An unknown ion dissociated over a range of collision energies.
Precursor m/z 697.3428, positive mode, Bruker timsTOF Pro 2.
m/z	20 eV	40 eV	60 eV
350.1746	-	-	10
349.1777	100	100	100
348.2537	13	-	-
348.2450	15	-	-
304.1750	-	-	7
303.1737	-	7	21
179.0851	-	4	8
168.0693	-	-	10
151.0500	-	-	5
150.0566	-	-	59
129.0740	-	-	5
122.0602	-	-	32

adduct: [2M+H]+
formula: C18H24N2O5
smiles: O1C(C(=O)O)CCC1C1CCN(C(=O)c2ncccc2OCC)CC1
